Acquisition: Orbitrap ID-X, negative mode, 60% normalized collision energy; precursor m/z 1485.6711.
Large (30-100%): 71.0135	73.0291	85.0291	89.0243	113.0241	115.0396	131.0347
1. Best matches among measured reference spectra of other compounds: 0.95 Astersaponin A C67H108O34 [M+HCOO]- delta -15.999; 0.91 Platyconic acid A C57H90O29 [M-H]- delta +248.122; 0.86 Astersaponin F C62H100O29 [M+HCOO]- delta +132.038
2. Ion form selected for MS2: [M+HCOO]-
3. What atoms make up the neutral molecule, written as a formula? C67H108O33
4. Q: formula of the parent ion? C68H109O35-
5. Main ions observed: 131.0347 C5H7O4-; 115.0396 C5H7O3-; 113.0241 C5H5O3-; 89.0243 C3H5O3-; 85.0291 C4H5O2-; 73.0291 C3H5O2-; 71.0135 C3H3O2-
6. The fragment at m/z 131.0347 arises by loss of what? C63H102O31
7. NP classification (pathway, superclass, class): Terpenoids > Triterpenoids > Oleanane triterpenoids
8. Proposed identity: Astersaponin B
9. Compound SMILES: CC1OC(OC2C(OC(=O)C34CCC(C)(C)CC3C3=CCC5C6(C)CCC(OC7OC(COC8OCC(O)C(O)C8O)C(O)C(O)C7O)C(C)(C)C6CCC5(C)C3(C)CC4O)OCC(O)C2O)C(O)C(OC2OCC(O)(CO)C2O)C1OC1OCC(O)C(OC2OCC(O)C(O)C2O)C1O
